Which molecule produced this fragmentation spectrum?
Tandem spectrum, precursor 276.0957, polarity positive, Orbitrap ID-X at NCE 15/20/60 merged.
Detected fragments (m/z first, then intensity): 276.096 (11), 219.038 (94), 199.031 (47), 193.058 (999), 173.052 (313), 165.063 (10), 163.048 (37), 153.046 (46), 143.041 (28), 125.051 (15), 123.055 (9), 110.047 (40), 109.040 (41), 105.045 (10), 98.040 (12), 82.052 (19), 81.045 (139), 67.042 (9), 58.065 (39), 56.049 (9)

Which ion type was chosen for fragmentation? [M+H]+. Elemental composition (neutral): C11H12F3N3O2. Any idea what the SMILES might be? O=C(Nc1cccn(CC(F)(F)F)c1=O)NC1CC1.
